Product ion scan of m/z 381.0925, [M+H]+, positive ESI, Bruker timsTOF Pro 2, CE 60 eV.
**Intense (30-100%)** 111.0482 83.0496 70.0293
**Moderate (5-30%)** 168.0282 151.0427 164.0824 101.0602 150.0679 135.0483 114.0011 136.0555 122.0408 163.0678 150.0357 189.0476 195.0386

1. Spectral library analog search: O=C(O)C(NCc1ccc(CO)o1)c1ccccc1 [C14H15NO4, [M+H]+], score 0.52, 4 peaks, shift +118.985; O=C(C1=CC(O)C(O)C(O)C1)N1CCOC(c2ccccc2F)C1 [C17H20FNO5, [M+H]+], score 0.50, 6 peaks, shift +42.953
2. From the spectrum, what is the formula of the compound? C17H17FN2O5S
3. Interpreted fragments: 168.0282 C8H7FNS+, 150.0357 C8H5FNO+, 136.0555 C8H7FN+, 122.0408 C7H5FN+, 114.0011 C4H4NOS+, 101.0602 C5H9O2+, 83.0496 C5H7O+, 70.0293 C3H4NO+
4. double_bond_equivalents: 10
5. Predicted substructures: carboxylic acid; amide; benzene ring; thiazole; aryl fluoride
6. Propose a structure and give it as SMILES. Cc1csc(Oc2ccc(NC(=O)C3CC(C)C(C(=O)O)O3)cc2F)n1
